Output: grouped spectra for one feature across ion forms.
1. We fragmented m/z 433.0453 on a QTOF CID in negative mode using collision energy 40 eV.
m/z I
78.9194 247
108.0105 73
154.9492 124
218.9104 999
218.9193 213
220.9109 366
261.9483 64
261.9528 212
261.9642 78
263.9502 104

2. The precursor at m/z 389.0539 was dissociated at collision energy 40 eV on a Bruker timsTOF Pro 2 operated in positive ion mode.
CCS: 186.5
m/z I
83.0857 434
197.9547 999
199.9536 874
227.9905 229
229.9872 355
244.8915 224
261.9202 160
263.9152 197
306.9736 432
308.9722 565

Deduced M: 388.0471 from 433.0453 as [M+HCOO]-; 388.0466 from 389.0539 as [M+H]+.
So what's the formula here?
C15H21BrN2O3S
Fragmentation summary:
from the [M+HCOO]- precursor, 261.9528 C8H9BrNO2S-, 218.9104 C6H4BrO2S-, 154.9492 C6H4Br-, 78.9194 Br-
Structural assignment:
CN(C)S(=O)(=O)c1cc(C(=O)NC2CCCCC2)ccc1Br
